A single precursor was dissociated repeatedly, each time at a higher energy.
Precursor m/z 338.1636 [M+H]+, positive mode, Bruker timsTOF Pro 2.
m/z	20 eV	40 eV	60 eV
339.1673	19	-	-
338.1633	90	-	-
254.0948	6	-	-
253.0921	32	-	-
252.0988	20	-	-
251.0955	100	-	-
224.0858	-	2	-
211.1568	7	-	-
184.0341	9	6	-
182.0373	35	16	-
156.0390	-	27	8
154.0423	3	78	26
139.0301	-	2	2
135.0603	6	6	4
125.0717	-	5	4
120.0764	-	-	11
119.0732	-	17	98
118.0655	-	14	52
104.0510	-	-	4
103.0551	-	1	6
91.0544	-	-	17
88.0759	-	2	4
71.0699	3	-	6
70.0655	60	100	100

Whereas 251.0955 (C13H16ClN2O+) is the most intense fragment under gentle conditions, 70.0655 (C4H8N+) prevails under harsh ones.
{"fragments": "251.0955 C13H16ClN2O+, 182.0373 C9H9ClNO+, 154.0423 C8H9ClN+, 119.0732 C8H9N+, 118.0655 C8H8N+, 91.0544 C7H7+, 70.0655 C4H8N+", "formula": "C17H24ClN3O2", "smiles": "O=C(NCC(c1cccc(Cl)c1)N1CCOCC1)C1CCCN1"}
